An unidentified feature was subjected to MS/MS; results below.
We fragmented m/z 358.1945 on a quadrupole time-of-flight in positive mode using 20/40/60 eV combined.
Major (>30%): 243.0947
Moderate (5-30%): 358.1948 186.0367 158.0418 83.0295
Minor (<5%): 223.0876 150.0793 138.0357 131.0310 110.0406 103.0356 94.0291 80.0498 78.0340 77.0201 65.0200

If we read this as [M+H]+, the neutral should be 358.1945 - 1.0073 = 357.1872 Da.
Elemental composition C17H25F2N3O3 (+2.3 ppm, RDBE 6), picked from 46 formulas within 10 ppm.
Candidate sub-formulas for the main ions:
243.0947 C11H13F2N2O2+, loss of C6H13NO
186.0367 C8H6F2NO2+, loss of C9H20N2O
158.0418 C7H6F2NO+, loss of C10H20N2O2
Bond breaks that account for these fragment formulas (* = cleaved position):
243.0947 *CCN(C)C(=O)c1ccnc(OCC(F)F)c1
186.0367 *C(=O)c1ccnc(OCC(F)F)c1
158.0418 *c1ccnc(OCC(F)F)c1
The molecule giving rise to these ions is CC1CN(CCN(C)C(=O)c2ccnc(OCC(F)F)c2)CC(C)O1 (C17H25F2N3O3).
